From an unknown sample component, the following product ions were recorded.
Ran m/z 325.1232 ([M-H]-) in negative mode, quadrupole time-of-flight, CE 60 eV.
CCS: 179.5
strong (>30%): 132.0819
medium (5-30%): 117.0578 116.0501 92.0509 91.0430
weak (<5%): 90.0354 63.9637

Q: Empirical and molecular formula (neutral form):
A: C15H22N2O4S
Q: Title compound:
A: 3-(4-{[(2-methylpyrrolidin-1-yl)sulfonyl]amino}phenyl)butanoic acid
Q: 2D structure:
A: CC(CC(=O)O)c1ccc(NS(=O)(=O)N2CCCC2C)cc1
